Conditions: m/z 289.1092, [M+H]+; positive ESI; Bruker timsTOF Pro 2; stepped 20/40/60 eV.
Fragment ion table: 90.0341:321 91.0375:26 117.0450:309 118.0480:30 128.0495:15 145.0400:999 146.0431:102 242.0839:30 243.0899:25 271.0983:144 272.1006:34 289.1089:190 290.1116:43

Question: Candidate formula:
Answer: C17H12N4O
Question: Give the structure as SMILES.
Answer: c1ccc2cccnc2c1NC(=O)c1cccc2cn[nH]c12
